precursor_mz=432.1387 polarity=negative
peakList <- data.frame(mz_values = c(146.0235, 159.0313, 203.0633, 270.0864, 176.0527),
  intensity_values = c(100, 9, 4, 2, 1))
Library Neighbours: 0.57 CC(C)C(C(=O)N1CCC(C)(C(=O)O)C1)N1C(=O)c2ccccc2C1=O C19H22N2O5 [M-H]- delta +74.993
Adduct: [M-H]-
Candidate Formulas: C24H23N3O3S (-0.1 ppm), C16H19N9O6 (+0.3 ppm), C9H21F6N9O2S (+3.8 ppm), C17H27ClF3NO6 (-4.4 ppm); 100 CHNOPSFCl formulas within 5 ppm
Formula: C24H23N3O3S
Precursor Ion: C24H22N3O3S-
Name: 2-(1,3-dioxo-1,3-dihydro-2H-isoindol-2-yl)-3-methyl-N-[5-methyl-4-(4-methylphenyl)-1,3-thiazol-2-yl]butanamide
Smiles: Cc1ccc(-c2nc(NC(=O)C(C(C)C)N3C(=O)c4ccccc4C3=O)sc2C)cc1
Instrument: Orbitrap ID-X
Collision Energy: 45% (normalized)
